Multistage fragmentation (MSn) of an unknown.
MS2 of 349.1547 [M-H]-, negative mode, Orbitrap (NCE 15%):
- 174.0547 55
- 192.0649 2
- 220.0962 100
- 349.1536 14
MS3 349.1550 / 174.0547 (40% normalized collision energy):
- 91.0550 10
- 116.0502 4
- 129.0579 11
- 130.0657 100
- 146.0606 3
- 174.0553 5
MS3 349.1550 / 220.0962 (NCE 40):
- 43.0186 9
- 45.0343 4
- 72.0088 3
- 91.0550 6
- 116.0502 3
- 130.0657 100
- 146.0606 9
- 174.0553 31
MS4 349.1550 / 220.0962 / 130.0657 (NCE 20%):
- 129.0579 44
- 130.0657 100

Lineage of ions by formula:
C21H21N2O3-, minus C9H7N gives C12H14NO3-, minus C3H6O3 gives C9H8N-
Which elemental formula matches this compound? C21H22N2O3
Any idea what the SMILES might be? O=C(NC(Cc1c[nH]c2ccccc12)C(=O)OCC)c1ccc(C)cc1
